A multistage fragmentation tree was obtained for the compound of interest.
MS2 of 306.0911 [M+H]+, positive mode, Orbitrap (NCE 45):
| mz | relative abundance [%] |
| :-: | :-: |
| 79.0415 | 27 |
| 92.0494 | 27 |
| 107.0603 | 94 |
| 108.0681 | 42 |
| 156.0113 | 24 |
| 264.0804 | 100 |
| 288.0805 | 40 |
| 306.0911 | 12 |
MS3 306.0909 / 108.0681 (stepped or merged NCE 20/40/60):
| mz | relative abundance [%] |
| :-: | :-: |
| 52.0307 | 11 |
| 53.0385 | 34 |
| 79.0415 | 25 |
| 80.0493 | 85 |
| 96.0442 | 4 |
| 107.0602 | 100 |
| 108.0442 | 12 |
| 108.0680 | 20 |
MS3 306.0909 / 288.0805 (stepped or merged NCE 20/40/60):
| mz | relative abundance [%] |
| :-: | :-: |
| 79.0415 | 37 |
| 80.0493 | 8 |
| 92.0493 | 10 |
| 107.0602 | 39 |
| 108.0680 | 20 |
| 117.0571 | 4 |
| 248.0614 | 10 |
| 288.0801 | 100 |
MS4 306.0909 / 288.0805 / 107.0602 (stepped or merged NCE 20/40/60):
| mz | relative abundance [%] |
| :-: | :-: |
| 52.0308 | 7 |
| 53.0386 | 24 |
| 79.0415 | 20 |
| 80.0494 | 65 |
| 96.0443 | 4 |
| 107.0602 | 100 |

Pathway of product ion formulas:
C14H16N3O3S+, minus C8H8NO3S gives C6H8N2+
C14H16N3O3S+, minus H2O gives C14H14N3O2S+, minus C8H7NO2S gives C6H7N2+
1. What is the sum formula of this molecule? C14H15N3O3S
2. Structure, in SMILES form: CC(=O)Nc1ccc(S(=O)(=O)NCc2cccnc2)cc1
